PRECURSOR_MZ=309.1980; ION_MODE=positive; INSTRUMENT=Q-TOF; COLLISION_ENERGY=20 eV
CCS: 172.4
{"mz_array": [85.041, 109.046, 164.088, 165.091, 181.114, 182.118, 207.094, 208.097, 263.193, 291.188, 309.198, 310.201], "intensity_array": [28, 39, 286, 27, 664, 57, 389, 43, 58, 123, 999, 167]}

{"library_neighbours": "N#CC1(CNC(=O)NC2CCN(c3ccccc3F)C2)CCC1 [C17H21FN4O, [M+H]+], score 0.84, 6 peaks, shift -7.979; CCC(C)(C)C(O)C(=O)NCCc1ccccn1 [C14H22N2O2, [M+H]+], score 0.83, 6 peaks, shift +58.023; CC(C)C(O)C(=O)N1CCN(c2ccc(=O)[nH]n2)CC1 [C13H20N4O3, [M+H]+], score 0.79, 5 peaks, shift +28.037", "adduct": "[M+H]+", "formula": "C17H25FN2O2", "diagnostic_ions": "109.046 = fluorobenzyl", "smiles": "CCC(C)(C)C(O)C(=O)N1CC(N)C(c2ccccc2F)C1"}
